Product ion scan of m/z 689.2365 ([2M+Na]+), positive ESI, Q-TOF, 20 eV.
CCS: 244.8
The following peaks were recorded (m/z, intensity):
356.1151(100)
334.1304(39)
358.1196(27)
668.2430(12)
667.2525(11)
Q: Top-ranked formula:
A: C18H15N5O2
